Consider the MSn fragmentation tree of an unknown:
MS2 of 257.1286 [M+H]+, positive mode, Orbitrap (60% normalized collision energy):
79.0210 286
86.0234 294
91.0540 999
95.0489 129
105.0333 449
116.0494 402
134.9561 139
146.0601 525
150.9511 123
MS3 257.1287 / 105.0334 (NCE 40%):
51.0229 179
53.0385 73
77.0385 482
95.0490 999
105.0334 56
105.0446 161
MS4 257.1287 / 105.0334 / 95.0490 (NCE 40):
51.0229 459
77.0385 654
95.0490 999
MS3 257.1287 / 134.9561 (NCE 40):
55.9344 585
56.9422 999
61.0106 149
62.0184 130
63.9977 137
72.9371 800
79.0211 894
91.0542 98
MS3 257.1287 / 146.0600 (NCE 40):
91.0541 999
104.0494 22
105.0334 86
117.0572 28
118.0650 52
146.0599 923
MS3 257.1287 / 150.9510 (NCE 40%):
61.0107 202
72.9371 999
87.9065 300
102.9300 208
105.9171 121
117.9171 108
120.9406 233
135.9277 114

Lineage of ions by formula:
C15H17N2O2+, minus C6H9NO gives C9H8NO+
formula	C15H16N2O2
smiles	O=C(NC1CCCC1)c1cnc(-c2ccccc2)o1
